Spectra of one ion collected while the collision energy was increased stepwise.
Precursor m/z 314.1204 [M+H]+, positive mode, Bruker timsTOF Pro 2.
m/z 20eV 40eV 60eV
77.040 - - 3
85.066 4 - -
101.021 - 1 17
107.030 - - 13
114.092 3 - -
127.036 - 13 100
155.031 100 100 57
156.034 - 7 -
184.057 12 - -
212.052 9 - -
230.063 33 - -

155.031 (C8H5F2O+) dominates at low energy and 127.036 (C7H5F2+) at high energy.
Q: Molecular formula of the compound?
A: C15H17F2NO4
Q: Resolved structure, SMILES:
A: Cc1cc(F)c(C(=O)N(CC(=O)O)C2CCOCC2)cc1F
